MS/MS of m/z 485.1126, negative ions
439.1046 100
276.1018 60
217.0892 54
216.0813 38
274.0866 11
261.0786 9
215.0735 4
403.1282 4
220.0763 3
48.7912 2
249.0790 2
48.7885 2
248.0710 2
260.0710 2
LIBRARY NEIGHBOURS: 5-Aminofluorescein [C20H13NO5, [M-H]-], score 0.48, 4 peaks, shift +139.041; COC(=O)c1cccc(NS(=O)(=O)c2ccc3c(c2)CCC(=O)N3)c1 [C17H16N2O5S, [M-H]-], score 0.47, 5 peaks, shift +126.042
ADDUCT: [M+HCOO]-
FORMULA: C23H21ClN2O5
FRAGMENTS: 439.1046 C23H20ClN2O5-, 217.0892 C16H11N-, 216.0813 C16H10N-
NEUTRAL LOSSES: CH2O2 (formic acid from the adduct) to 439.1046
RDBE: 14
CLASS: Alkaloids and derivatives / Harmala alkaloids
NAME: RSL3
SMILES: COC(=O)c1ccc(C2c3[nH]c4ccccc4c3CC(C(=O)OC)N2C(=O)CCl)cc1
INSTRUMENT: Orbitrap ID-X, MSn scans merged into one pseudo-MS2
COLLISION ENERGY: NCE 15/20/40/60 merged
